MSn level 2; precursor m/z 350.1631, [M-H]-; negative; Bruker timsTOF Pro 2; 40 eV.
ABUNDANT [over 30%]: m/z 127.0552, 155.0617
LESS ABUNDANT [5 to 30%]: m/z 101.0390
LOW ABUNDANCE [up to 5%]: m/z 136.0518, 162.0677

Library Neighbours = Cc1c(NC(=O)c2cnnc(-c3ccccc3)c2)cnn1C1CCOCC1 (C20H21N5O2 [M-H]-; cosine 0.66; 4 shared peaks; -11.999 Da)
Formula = C19H21N5O2
Rdbe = 12
Name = N-[1-(2-methoxyethyl)-3,5-dimethyl-1H-pyrazol-4-yl]-6-phenylpyridazine-4-carboxamide
Smiles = COCCn1nc(C)c(NC(=O)c2cnnc(-c3ccccc3)c2)c1C
